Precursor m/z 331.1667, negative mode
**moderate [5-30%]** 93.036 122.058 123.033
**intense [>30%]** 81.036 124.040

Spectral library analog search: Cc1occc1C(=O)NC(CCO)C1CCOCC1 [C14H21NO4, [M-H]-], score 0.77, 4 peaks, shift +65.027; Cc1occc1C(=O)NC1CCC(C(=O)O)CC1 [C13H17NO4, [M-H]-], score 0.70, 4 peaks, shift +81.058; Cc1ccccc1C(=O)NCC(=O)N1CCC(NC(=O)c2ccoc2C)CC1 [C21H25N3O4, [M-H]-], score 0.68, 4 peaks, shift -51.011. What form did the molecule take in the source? [M-H]-. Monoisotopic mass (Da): 332.1736. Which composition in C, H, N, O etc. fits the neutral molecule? C18H24N2O4. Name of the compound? N-{2,3-dimethyl-1-[(2-methylfuran-3-yl)formamido]butan-2-yl}-2-methylfuran-3-carboxamide. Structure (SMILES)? Cc1occc1C(=O)NCC(C)(NC(=O)c1ccoc1C)C(C)C. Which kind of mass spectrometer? Bruker timsTOF Pro 2. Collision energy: 60 eV. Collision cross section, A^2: 182.7.
